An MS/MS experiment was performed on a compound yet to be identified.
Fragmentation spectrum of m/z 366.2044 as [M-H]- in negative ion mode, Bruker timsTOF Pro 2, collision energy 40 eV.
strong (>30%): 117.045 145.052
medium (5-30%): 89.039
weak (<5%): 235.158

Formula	C19H25N7O
Smiles	CCc1c(NC(=O)C(C)n2nnc(-c3ccccc3)n2)cnn1CC(C)C
Name	N-[5-ethyl-1-(2-methylpropyl)-1H-pyrazol-4-yl]-2-(5-phenyl-2H-1,2,3,4-tetrazol-2-yl)propanamide
